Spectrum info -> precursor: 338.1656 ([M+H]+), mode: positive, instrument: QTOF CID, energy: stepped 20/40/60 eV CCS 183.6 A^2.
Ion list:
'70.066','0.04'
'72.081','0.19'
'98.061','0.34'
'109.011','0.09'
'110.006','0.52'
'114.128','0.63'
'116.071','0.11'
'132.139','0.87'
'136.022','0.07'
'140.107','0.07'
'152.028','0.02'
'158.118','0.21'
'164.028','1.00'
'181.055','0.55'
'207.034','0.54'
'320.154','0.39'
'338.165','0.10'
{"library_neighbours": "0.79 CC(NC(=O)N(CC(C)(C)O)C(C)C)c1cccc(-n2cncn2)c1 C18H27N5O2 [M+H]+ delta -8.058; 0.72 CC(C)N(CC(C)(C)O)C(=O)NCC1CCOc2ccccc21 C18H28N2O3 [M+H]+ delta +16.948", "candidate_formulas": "C12H21F6N3O (-1.7 ppm), C9H22F3N5O5 (+3.0 ppm), C15H23N5O2S (+3.2 ppm), C12H21F2N5O4 (+6.4 ppm), C12H19N9O3 (-8.2 ppm); 37 CHNOPSFCl formulas within 10 ppm", "formula": "C15H23N5O2S", "precursor_ion": "C15H24N5O2S+", "fragments": "320.154 C15H22N5OS+, 207.034 C8H7N4OS+, 181.055 C7H9N4S+, 164.028 C7H6N3S+, 158.118 C8H16NO2+, 132.139 C7H18NO+, 114.128 C7H16N+, 98.061 C5H8NO+", "smiles": "CC(C)N(CC(C)(C)O)C(=O)NCc1nc(-c2cccs2)n[nH]1"}
